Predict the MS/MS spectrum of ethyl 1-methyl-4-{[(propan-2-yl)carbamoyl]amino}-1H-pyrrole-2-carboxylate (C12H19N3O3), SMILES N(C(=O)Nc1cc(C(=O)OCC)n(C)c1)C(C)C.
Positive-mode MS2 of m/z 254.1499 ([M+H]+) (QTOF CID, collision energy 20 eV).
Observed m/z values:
(123.056, 100) C6H7N2O+
(169.098, 37) C8H13N2O2+
(166.062, 9) C7H8N3O2+
(141.067, 7) C6H9N2O2+
(254.152, 7) C12H20N3O3+
(149.035, 7) C7H5N2O2+
(195.078, 7) C9H11N2O3+
(97.076, 5) C5H9N2+
(96.068, 4) C5H8N2+
